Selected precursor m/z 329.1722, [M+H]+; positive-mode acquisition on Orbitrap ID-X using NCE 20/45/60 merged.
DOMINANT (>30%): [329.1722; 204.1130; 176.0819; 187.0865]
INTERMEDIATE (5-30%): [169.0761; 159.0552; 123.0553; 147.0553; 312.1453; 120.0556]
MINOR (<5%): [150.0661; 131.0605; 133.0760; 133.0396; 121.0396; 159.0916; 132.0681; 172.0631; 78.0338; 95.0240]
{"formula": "C16H20N6O2", "smiles": "N(C)C(=O)c1ccn(C2CCCN(c3ccncc3C(N)=O)C2)n1"}
